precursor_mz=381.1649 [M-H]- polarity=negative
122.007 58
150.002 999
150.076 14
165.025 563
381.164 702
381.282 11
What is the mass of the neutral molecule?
382.1715
Formulas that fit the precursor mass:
C14H28ClFN6OS (+1.0 ppm), C22H26N2O2S (+1.8 ppm), C15H28F5O3P (+6.7 ppm), C19H22N6O3 (-8.3 ppm); 90 CHNOPSFCl formulas within 10 ppm
Top-ranked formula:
C22H26N2O2S
What's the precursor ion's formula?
C22H25N2O2S-
Neutral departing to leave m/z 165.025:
C14H18NO
Q: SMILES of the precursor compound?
CC(=O)Nc1ccc(SCC(=O)NC(C)c2ccc3c(c2)CCCC3)cc1
Instrument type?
Bruker timsTOF Pro 2
Which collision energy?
stepped 20/40/60 eV
Collision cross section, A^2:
190.9
